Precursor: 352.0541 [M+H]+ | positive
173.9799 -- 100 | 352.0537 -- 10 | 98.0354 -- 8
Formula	C13H13N5O3S2
Groups	amide, thioether, benzene ring
Smiles	Nc1nnc(SCC(=O)N2CC(C(N)=O)Oc3ccccc32)s1
Instrument	Bruker timsTOF Pro 2
Collision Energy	20 eV
Ccs	173.2
